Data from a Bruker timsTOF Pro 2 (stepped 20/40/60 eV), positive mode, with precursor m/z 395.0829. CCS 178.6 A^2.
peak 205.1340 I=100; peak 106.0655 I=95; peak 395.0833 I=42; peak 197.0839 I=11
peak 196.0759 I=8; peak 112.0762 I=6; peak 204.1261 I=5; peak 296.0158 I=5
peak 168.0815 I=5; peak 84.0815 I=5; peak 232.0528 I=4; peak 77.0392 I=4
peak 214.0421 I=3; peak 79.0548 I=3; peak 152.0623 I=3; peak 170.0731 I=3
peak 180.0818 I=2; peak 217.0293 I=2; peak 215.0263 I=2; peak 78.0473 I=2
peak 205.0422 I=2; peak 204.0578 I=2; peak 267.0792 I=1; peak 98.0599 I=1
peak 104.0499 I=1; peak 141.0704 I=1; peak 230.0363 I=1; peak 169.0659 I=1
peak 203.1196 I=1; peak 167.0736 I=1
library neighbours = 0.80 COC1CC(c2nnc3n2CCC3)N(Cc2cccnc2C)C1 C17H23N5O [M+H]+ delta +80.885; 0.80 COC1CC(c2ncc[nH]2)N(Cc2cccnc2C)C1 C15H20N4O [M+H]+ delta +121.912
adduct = [M+H]+
formula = C18H19ClN2O4S
smiles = O=C1CCCCN1Cc1cccc(NS(=O)(=O)c2cccc(Cl)c2O)c1
